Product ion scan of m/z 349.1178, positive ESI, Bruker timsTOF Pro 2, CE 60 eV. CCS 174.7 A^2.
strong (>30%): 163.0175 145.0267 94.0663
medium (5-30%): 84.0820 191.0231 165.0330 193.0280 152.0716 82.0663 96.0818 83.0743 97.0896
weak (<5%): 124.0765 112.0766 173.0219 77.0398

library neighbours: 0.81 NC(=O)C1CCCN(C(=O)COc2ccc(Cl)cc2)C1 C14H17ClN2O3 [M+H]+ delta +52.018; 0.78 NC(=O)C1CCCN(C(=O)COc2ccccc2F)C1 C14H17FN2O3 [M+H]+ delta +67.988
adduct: [M+H]+
candidate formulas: C14H17N6O3P (+1.6 ppm), C15H16F4N2O3 (+2.4 ppm), C17H26Cl2OS (+6.8 ppm), C14H24Cl2F2O3 (+10.0 ppm); 98 CHNOPSFCl formulas within 10 ppm
formula: C15H16F4N2O3
groups: amide, benzene ring, piperidine, trifluoromethyl, aryl fluoride
name: 1-{2-[4-fluoro-3-(trifluoromethyl)phenoxy]acetyl}piperidine-3-carboxamide
smiles: NC(=O)C1CCCN(C(=O)COc2ccc(F)c(C(F)(F)F)c2)C1
